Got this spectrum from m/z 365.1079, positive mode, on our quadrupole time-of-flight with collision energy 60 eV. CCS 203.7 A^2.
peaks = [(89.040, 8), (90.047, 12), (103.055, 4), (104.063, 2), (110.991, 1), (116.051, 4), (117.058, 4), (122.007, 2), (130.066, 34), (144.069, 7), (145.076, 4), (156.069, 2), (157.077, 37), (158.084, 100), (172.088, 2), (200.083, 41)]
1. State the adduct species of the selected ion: [M+H]+
2. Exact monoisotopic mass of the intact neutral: 364.0994
3. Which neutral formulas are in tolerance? C19H16N4O2S (+3.4 ppm), C12H13FN10OS (+7.6 ppm), C12H18F5N2O3P (+8.5 ppm), C11H15F3N8OS (-9.7 ppm); 131 CHNOPSFCl formulas within 10 ppm
4. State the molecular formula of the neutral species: C19H16N4O2S
5. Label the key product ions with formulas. 200.083 C11H10N3O+; 158.084 C10H10N2+; 157.077 C10H9N2+
6. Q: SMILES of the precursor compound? Cc1oc(-c2cccs2)nc1C(=O)NCc1ccc(-n2ccnc2)cc1
